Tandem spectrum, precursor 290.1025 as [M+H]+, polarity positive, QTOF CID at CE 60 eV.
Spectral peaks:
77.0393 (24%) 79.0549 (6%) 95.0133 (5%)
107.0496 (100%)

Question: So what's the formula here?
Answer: C15H15NO5
Question: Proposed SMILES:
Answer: CN(Cc1ccc(OCC(=O)O)cc1)C(=O)c1ccco1
